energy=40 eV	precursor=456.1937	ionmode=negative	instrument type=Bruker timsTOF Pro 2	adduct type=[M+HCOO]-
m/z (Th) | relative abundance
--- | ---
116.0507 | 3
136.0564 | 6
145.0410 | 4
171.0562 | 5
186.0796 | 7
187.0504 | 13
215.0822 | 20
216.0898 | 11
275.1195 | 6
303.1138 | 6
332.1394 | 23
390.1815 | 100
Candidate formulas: C23H26FN3O3 (-0.8 ppm), C18H29N5O4S (+3.6 ppm), C18H32F3N3S2 (-8.5 ppm); 91 CHNOPSFCl formulas within 10 ppm. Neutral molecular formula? C23H26FN3O3. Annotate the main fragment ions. 390.1815 C23H24N3O3-; 332.1394 C20H18N3O2-; 215.0822 C12H11N2O2-; 187.0504 C10H7N2O2-; 136.0564 C8H7FN-. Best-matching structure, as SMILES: O=C(NC1CC1)c1cccc(CNC(=O)C(c2ccccc2F)N2CCOCC2)c1.
